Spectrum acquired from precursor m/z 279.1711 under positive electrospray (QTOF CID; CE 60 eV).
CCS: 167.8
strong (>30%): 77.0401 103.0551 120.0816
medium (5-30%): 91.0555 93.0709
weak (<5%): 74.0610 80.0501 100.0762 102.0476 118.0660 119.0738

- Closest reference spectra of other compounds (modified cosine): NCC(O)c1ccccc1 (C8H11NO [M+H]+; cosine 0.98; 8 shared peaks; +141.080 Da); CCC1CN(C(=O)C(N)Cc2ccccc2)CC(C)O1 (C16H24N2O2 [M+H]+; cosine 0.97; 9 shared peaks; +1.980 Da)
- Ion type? [M+H]+
- Identify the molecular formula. C15H22N2O3
- How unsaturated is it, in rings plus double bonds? 6
- Substructures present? amide, methoxy, primary amine, benzene ring, morpholine
- Which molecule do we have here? (2S)-2-amino-1-[2-(methoxymethyl)morpholin-4-yl]-3-phenylpropan-1-one
- Top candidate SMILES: COCC1CN(C(=O)C(N)Cc2ccccc2)CCO1
